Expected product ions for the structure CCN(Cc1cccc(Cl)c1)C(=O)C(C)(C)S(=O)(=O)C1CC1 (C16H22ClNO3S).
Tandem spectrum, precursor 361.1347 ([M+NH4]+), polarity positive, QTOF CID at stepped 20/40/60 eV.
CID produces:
strong (>30%): 125.0160 218.0839
medium (5-30%): 228.0374
weak (<5%): 212.1979
